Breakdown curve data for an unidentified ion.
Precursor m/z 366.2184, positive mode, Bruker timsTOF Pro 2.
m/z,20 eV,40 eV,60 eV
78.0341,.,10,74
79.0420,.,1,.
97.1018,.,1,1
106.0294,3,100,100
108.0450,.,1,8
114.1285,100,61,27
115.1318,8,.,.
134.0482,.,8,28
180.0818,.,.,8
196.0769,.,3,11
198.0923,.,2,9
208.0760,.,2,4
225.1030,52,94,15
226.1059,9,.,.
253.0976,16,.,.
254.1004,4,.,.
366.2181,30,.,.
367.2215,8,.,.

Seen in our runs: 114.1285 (C7H16N+) tops the low-energy scan, 106.0294 (C6H4NO+) tops the high-energy scan.
- Which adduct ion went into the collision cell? [M+H]+
- Peak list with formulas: 253.0976 C15H13N2O2+, 225.1030 C14H13N2O+, 134.0482 C7H6N2O+, 114.1285 C7H16N+, 106.0294 C6H4NO+, 78.0341 C5H4N+
- From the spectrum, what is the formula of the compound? C22H27N3O2
- Propose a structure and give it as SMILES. O=C(NC(Cc1ccccc1)C(=O)N1CCCCCCC1)c1cccnc1
